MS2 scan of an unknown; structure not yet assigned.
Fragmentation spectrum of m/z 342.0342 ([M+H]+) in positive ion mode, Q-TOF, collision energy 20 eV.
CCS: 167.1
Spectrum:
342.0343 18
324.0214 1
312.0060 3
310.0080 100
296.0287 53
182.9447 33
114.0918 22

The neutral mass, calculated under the [M+H]+ assumption, is 342.0342 - 1.0073 = 341.0269 Da.
The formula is C14H16BrNO4 (+1.9 ppm, RDBE 7).
Interpretation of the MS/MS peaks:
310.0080 C13H13BrNO3+, loss of methanol (CH4O)
296.0287 C13H15BrNO2+, loss of formic acid (or H2O + CO) (CH2O2)
182.9447 C7H4BrO+, loss of C7H13NO3
114.0918 C6H12NO+, loss of C8H5BrO3
Structural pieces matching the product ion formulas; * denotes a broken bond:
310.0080 *CC1(C(=O)O)CCCN1C(=O)c1cccc(Br)c1
296.0287 *C1(COC)CCCN1C(=O)c1cccc(Br)c1
182.9447 *C(=O)c1cccc(Br)c1
114.0918 *N1CCCC1(*)COC
In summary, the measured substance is COCC1(C(=O)O)CCCN1C(=O)c1cccc(Br)c1, of composition C14H16BrNO4.
